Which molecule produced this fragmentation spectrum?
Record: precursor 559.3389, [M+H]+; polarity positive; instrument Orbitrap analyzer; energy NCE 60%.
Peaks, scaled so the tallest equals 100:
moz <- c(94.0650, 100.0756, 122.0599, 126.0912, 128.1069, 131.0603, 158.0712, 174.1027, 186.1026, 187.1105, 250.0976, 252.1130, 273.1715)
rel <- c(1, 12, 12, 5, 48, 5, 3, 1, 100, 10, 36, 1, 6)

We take [M+H]+, so the intact neutral weighs 559.3389 - 1.0073 = 558.3316 Da.
Candidates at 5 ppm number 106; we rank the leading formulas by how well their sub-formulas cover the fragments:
C32H42N6O3 -0.4 ppm, 100%
C27H43ClN10O +1.1 ppm, 100%
C26H43N10O2P +1.5 ppm, 100%
Parsimony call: C32H42N6O3 (-0.4 ppm, RDBE 15) beats C27H43ClN10O, which covers the fragments equally but needs more heteroatom kinds.
Proposed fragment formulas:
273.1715 C15H21N4O+, loss of C17H22N2O2
250.0976 C15H12N3O+, loss of C17H31N3O2
128.1069 C7H14NO+, loss of C25H29N5O2
126.0912 C7H12NO+, loss of C25H31N5O2
122.0599 C7H8NO+, loss of C25H35N5O2
100.0756 C5H10NO+, loss of C27H33N5O2; methylene-morpholinium
What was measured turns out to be C(Nc1cc(C)ccc1CCCO)c1ccc2nc(NCCCN3CCOCC3)n(Cc3nc(C)ccc3O)c2c1, i.e. C32H42N6O3.
